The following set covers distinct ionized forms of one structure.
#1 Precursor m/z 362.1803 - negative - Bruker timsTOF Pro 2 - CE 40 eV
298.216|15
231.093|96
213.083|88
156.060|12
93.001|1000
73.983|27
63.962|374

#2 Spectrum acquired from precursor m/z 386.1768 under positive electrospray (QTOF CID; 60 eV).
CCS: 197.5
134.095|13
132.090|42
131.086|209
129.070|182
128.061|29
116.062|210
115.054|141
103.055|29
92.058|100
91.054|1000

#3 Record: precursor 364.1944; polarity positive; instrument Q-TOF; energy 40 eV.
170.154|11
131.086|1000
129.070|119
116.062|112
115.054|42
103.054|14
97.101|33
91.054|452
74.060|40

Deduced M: 363.1876 from 362.1803 as [M-H]-; 363.1876 from 386.1768 as [M+Na]+; 363.1871 from 364.1944 as [M+H]+.
Formula: C20H29NO3S
Fragments: from the [M+H]+ precursor, 131.086 C10H11+, 129.070 C10H9+, 116.062 C9H8+, 115.054 C9H7+, 91.054 C7H7+
Smiles: CC1CCCCC1NC(=O)C(C)S(=O)(=O)Cc1ccccc1C1CC1
Name: 2-[(2-cyclopropylphenyl)methanesulfonyl]-N-(2-methylcyclohexyl)propanamide
